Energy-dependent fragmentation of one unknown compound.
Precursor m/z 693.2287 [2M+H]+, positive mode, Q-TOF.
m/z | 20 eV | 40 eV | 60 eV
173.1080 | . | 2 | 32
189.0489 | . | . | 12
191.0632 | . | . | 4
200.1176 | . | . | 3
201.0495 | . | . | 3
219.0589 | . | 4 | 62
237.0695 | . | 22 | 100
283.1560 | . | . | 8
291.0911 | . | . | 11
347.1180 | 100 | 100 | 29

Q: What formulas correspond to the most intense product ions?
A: 291.0911 C13H15N4O2S+; 237.0695 C11H13N2O2S+; 219.0589 C11H11N2OS+; 189.0489 C10H9N2S+; 173.1080 C11H13N2+
Q: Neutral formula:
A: C16H18N4O3S
Q: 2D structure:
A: CCc1nc(CS(=O)(=O)c2nccn2-c2cccc(C)c2C)no1
